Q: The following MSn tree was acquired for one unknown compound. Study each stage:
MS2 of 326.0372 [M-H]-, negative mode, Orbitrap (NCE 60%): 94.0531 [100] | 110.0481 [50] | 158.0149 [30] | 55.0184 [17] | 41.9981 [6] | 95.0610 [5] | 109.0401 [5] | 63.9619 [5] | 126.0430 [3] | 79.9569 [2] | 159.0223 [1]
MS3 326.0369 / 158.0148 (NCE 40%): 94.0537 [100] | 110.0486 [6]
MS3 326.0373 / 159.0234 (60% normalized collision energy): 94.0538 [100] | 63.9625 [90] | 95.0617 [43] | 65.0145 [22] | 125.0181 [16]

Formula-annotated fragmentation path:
C13H13ClN3O3S-, minus C8H6ClNO gives C5H7N2O2S-
1. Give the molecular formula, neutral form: C13H14ClN3O3S
2. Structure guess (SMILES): Cc1n[nH]c(C)c1S(=O)(=O)N1CCOc2ccc(Cl)cc21
